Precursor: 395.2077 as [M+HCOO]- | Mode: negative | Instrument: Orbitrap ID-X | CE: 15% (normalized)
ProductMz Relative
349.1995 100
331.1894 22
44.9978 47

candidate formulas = C20H30O5 (+0.5 ppm), C18H32F2O2S (+1.1 ppm), C14H31N4O4P (+3.4 ppm), C21H31FOS (+4.4 ppm); 15 CHNOPSFCl formulas within 5 ppm
formula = C20H30O5
class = Terpene lactones
np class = Terpenoids; Diterpenoids; Labdane diterpenoids
groups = lactone; alcohol
smiles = CC12CCC(O)C(C)(CO)C1CCC(=C)C2CC(O)C1=CCOC1=O
main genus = Andrographis
